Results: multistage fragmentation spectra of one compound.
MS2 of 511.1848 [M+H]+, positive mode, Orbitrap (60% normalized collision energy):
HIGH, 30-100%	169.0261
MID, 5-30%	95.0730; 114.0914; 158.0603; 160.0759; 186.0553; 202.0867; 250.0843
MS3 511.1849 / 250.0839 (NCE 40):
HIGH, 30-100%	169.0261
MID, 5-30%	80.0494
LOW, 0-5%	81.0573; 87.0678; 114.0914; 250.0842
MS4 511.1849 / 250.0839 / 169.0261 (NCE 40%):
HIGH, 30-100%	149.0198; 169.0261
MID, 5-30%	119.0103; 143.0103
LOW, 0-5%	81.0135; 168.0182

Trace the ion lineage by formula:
C28H26F3N2O4+, minus C14H15NO4 gives C14H11F3N+, minus C5H7N gives C9H4F3+
{"formula": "C28H25F3N2O4", "smiles": "COc1ccc2nccc(C(=O)CCC3CCN(CC#Cc4cc(F)cc(F)c4F)CC3C(=O)O)c2c1"}
